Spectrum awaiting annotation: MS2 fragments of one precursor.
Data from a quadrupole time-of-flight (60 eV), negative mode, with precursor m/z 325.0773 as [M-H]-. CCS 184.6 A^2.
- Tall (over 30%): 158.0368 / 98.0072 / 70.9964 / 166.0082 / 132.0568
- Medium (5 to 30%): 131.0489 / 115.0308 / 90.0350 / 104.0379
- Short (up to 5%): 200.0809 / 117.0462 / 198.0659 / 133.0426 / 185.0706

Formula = C16H14N4O2S
Groups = amide; benzene ring; thiazole
Smiles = Cc1ncsc1-c1nc(-c2cccc(NC(=O)C3CC3)c2)no1
